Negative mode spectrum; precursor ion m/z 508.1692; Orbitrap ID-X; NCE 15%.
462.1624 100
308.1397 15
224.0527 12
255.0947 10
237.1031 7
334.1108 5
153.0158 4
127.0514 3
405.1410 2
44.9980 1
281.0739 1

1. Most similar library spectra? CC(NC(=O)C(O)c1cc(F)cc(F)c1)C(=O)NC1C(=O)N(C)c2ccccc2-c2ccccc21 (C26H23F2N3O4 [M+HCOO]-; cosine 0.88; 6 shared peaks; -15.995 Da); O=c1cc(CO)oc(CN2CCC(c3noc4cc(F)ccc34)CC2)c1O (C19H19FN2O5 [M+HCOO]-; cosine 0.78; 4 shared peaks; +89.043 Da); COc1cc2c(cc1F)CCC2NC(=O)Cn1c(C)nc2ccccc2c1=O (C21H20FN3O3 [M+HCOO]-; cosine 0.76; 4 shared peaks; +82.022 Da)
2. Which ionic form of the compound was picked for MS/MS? [M+HCOO]-
3. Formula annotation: C26H23F2N3O3
4. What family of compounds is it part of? Amino acids, peptides, and analogues
5. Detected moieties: amide, lactam, benzene ring, aryl fluoride
6. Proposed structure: CC(NC(=O)Cc1cc(F)cc(F)c1)C(=O)NC1C(=O)N(C)c2ccccc2-c2ccccc21
